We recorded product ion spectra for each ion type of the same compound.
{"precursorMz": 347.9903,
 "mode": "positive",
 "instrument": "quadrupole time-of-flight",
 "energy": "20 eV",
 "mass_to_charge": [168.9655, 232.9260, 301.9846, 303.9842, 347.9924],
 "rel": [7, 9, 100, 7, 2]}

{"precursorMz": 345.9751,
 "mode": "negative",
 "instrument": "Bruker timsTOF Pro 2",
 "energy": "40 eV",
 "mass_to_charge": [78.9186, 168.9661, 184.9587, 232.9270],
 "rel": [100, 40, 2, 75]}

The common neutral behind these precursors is 346.9830 from 347.9903 as [M+H]+; 346.9824 from 345.9751 as [M-H]-.
{"formula": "C12H14BrNO4S", "fragments": "from the [M-H]- precursor, 232.9270 C7H6BrO2S-, 168.9661 C7H6Br-, 78.9186 Br-", "name": "(2S)-1-(5-bromo-2-methylbenzenesulfonyl)pyrrolidine-2-carboxylic acid", "smiles": "Cc1ccc(Br)cc1S(=O)(=O)N1CCCC1C(=O)O"}
